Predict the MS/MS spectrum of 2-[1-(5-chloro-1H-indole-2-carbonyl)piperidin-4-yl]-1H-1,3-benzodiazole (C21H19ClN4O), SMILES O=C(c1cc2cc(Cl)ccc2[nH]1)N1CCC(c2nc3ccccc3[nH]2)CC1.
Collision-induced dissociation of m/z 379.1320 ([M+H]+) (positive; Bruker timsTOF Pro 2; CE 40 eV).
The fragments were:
**>30%** 178.0057; 202.1344; 228.1135
**5-30%** 150.0111; 185.1077; 200.1186
**<5%** 119.0611
Ion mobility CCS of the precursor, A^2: 193.9
